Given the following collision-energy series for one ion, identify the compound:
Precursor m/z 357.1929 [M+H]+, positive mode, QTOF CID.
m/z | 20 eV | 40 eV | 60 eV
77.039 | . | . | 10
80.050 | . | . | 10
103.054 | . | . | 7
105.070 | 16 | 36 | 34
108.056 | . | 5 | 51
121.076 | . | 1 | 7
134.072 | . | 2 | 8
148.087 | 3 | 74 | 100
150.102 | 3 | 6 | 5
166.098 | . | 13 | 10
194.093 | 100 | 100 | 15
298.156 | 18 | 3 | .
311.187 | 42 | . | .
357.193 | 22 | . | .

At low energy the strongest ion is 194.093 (C9H12N3O2+), but at high energy 148.087 (C8H10N3+) outgrows it.
Q: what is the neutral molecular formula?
C19H24N4O3
Which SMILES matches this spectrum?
Cc1ccccc1CN(C)C(=O)C1CCC(C(=O)O)N1c1cnn(C)c1
